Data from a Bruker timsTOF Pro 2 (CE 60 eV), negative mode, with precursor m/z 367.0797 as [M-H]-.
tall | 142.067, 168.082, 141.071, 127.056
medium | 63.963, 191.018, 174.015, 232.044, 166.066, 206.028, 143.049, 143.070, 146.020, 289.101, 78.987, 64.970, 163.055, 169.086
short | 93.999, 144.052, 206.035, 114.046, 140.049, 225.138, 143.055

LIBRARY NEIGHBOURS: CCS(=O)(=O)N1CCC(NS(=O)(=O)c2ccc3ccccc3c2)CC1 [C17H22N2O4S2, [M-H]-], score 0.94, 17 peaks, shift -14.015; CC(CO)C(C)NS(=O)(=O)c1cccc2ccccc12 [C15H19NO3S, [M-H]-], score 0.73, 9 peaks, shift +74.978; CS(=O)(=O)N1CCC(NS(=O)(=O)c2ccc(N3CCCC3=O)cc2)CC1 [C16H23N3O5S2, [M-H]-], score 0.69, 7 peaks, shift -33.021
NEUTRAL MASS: 368.0864
FORMULA: C16H20N2O4S2
PRECURSOR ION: C16H19N2O4S2-
FRAGMENTS: 191.018 C10H7O2S-, 127.056 C10H7-, 63.963 O2S-
SMILES: N(C1CCN(S(C)(=O)=O)CC1)S(=O)(=O)c1ccc2ccccc2c1
NAME: N-(1-methanesulfonylpiperidin-4-yl)naphthalene-2-sulfonamide
